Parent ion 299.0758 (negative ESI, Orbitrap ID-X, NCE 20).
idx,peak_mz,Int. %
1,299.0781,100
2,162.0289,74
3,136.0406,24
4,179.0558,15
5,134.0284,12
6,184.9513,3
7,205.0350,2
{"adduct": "[M-H]-", "formula": "C12H11F3N4O2", "fragments": "179.0558 C5H6F3N4-; 162.0289 C5H3F3N3-; 136.0406 C7H6NO2-", "groups": "amide, phenol, benzene ring, trifluoromethyl", "smiles": "CC(NC(=O)c1ccccc1O)c1nc(C(F)(F)F)n[nH]1"}
